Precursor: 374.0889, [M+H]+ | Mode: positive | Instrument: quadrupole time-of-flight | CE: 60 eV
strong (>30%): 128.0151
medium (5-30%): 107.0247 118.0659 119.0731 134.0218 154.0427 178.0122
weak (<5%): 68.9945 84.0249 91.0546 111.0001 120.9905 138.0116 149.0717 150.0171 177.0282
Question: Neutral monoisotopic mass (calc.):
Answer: 373.0805
Question: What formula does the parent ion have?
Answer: C16H16ClF3N3O2+
Question: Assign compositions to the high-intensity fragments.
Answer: 178.0122 C6H3F3NO2+, 134.0218 C5H3F3N+, 119.0731 C8H9N+
Question: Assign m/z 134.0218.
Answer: C5H3F3N+
Question: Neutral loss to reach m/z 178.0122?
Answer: C10H13ClN2
Question: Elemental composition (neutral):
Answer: C16H15ClF3N3O2
Question: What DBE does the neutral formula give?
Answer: 9
Question: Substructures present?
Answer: amide, aniline nitrogen, benzene ring, piperazine, trifluoromethyl, aryl chloride
Question: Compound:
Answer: 1-(3-chlorophenyl)-4-[3-methyl-5-(trifluoromethyl)-1,2-oxazole-4-carbonyl]piperazine
Question: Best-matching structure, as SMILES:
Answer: Cc1noc(C(F)(F)F)c1C(=O)N1CCN(c2cccc(Cl)c2)CC1
